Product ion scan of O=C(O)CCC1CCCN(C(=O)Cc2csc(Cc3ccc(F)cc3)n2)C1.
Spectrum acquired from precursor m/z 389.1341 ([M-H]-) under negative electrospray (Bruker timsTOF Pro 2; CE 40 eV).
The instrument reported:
156.103:100|344.152:8|232.024:7
